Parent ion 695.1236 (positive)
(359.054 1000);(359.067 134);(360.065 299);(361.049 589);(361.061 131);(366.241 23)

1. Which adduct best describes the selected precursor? [2M+Na]+
2. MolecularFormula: C16H14ClFN2O3
3. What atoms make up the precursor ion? C32H28Cl2F2N4NaO6+
4. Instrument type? Bruker timsTOF Pro 2
5. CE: 20 eV
6. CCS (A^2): 249.2
